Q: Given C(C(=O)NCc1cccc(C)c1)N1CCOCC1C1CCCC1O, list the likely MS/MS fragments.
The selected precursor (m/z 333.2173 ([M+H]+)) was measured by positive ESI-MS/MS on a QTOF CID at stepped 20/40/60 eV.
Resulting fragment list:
> 30 %: 98.0608 100.0764 105.0706 247.1447 333.2181
5–30 %: 166.1232 184.1338 315.2076
Ion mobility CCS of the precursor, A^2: 184.9
